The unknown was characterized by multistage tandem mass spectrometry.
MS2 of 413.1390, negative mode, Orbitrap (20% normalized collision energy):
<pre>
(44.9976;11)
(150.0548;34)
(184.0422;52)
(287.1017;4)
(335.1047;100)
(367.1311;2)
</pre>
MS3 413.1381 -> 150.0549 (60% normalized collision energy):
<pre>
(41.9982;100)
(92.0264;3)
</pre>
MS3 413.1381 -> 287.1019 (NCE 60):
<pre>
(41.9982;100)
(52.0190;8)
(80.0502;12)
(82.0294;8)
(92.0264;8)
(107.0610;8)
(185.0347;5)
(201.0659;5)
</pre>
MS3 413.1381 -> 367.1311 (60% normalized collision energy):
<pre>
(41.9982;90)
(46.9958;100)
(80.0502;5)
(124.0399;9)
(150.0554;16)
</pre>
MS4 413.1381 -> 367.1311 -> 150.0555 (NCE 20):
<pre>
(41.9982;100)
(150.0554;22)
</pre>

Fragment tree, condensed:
C18H25N2O7S- -(C10H17NO5S)-> C8H8NO2-
C18H25N2O7S- -(C3H10O3S)-> C15H15N2O4-
C18H25N2O7S- -(CH2O2)-> C17H23N2O5S- -(C9H15NO3S)-> C8H8NO2-
{"adduct": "[M+HCOO]-", "formula": "C17H24N2O5S", "smiles": "COC(=O)C(CCSC)NC(=O)CCNC(=O)c1cccc(OC)c1"}
